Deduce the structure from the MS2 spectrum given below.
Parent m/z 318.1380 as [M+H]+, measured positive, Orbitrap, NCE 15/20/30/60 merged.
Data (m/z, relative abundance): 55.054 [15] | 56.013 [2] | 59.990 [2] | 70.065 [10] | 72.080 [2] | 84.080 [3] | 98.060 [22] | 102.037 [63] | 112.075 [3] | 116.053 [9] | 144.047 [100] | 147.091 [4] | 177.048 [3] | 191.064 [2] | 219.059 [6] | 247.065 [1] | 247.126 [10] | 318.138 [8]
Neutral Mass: 317.1310
Precursor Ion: C15H20N5OS+
Formula: C15H19N5OS
Rdbe: 9
Smiles: Cc1ccc(-n2nnnc2SCC(=O)N2CCCC2)cc1C
